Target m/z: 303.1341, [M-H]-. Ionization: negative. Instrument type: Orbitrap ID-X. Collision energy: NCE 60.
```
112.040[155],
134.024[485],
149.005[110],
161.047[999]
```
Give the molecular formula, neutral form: C16H20N2O4
Proposed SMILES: CCCCOc1ccc(NC(=O)N2CC3CC2C(=O)O3)cc1
